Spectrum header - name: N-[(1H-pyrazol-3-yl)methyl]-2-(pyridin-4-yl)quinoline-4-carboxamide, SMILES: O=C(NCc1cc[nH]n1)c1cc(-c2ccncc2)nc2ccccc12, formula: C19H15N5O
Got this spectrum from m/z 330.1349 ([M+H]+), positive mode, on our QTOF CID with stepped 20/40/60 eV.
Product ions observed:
81.046	2	C4H5N2+
151.055	2
178.066	3
179.072	3
205.077	59	C14H9N2+
206.084	35	C14H10N2+
232.088	9	C15H10N3+
233.074	12	C15H9N2O+
250.098	22	C15H12N3O+
262.099	4	C16H12N3O+
330.137	100	C19H16N5O+
